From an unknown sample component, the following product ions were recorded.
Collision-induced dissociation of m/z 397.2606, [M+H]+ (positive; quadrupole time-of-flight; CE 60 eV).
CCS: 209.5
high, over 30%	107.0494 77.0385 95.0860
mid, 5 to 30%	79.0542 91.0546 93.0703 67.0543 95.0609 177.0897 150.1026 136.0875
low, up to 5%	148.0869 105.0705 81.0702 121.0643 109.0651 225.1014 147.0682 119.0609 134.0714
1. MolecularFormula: C23H32N4O2
2. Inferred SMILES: Cn1cc(C2NC(=O)CCC2NCc2cccc(OCC3CCCCC3)c2)cn1
3. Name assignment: (5R,6S)-5-({[3-(cyclohexylmethoxy)phenyl]methyl}amino)-6-(1-methyl-1H-pyrazol-4-yl)piperidin-2-one
